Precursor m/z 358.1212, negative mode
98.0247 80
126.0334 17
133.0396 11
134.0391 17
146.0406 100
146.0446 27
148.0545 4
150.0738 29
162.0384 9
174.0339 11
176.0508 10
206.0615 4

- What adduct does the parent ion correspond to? [M-H]-
- Neutral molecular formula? C18H18FN3O4
- What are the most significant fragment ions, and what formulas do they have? 150.0738 C9H9FN-, 146.0406 C9H5FN-, 98.0247 C4H4NO2-
- How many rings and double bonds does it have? 11
- What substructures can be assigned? amide; lactam; alcohol; benzene ring; aryl fluoride
- Which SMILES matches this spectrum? O=C(C1CCN(c2ccc(F)cc2)C1=O)N1CC(c2cc(CO)on2)C1
- Instrument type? Bruker timsTOF Pro 2
- Which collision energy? 60 eV
- CCS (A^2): 189.0
